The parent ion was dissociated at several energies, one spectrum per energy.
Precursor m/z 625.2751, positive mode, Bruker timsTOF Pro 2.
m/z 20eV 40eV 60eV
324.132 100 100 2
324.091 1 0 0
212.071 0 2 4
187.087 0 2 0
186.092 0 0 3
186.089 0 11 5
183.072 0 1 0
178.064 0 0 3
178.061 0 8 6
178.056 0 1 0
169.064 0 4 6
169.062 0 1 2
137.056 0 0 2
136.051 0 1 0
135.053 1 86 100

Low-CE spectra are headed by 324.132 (C16H19N3NaO3+); high-CE spectra are headed by 135.053 (C5H8N2NaO+).
ADDUCT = [2M+Na]+
FRAGMENTS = 324.132 C16H19N3NaO3+, 186.089 C10H13NNaO+, 135.053 C5H8N2NaO+
FORMULA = C16H19N3O3
SMILES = Cc1nc(NC(=O)NC2(CO)CCc3ccccc32)oc1C
